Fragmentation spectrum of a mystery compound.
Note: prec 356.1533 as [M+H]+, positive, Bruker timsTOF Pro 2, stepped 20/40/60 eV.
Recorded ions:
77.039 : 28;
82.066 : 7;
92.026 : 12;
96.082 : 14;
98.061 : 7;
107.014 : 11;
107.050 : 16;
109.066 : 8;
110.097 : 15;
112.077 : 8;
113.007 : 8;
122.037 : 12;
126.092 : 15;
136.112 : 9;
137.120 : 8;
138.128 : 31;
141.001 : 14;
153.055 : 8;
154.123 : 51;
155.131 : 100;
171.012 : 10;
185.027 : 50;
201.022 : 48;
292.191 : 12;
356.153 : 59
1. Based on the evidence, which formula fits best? C17H25NO5S
2. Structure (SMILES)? COc1cccc(OC)c1S(=O)(=O)N1CC(C)(C)OC2CCCC21
3. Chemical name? (4aR,7aR)-4-(2,6-dimethoxybenzenesulfonyl)-2,2-dimethyl-octahydrocyclopenta[b][1,4]oxazine
